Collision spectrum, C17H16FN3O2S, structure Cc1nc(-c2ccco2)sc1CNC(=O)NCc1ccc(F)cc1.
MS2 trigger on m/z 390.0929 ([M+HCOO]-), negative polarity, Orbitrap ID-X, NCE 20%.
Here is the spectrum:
- high [30-100%]: 44.9977
- mid [5-30%]: 179.0617	344.0865
- low [0-5%]: 193.0431
